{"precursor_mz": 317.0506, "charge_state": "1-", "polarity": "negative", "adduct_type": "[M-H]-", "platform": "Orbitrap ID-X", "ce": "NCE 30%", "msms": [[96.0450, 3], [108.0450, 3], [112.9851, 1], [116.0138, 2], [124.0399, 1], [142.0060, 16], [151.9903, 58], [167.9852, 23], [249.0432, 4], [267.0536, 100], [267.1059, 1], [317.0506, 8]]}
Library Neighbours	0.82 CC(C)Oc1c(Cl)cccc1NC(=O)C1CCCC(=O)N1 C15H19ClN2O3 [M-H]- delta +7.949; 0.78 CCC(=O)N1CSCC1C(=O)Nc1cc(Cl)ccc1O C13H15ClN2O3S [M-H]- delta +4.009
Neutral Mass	318.0583
Candidate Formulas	C12H13F2N2O4P (-0.7 ppm), C13H13ClF2N2O3 (-1.3 ppm), C15H15N2O2PS (-4.1 ppm); 35 CHNOPSFCl formulas within 5 ppm
Formula	C13H13ClF2N2O3
Groups	amide; lactam; benzene ring; aryl chloride
Smiles	O=C1CCCC(C(=O)Nc2ccc(Cl)cc2OC(F)F)N1
